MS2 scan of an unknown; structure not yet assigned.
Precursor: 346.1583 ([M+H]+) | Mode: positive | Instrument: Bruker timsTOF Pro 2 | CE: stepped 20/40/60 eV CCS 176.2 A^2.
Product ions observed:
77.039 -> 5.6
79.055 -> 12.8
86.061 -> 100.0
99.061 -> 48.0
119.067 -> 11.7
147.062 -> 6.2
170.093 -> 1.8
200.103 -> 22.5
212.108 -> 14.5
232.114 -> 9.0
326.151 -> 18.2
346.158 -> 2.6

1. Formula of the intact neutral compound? C15H21F2N3O4
2. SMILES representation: COCc1nc(C2COCCN2C(=O)C2CCCC(F)(F)C2)no1
